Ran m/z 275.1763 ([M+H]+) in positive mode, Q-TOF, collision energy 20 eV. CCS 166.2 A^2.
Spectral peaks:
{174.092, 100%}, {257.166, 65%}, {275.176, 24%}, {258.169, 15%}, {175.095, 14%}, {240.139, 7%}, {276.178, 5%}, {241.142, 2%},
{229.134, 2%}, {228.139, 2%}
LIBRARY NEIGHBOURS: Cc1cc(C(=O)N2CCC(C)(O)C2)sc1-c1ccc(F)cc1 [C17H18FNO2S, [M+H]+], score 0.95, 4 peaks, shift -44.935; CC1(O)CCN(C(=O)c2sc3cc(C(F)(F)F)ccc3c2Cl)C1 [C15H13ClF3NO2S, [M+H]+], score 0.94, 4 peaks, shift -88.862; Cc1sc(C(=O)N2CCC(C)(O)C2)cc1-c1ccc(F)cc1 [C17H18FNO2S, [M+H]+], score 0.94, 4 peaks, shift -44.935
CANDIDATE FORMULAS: C9H22N8S (+0.8 ppm), C16H22N2O2 (+3.3 ppm), C11H22F4N2O (+8.0 ppm), C11H20F2N6 (-9.9 ppm); 10 CHNOPSFCl formulas within 10 ppm
FORMULA: C16H22N2O2
PRECURSOR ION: C16H23N2O2+
FRAGMENTS: 257.166 C16H21N2O+; 240.139 C16H18NO+; 174.092 C11H12NO+
RDBE: 7
GROUPS: lactam, alcohol, secondary amine, benzene ring
SMILES: O=C1CCCN1c1cccc(CNCC2(O)CCC2)c1
NAME: 1-[3-({[(1-hydroxycyclobutyl)methyl]amino}methyl)phenyl]pyrrolidin-2-one
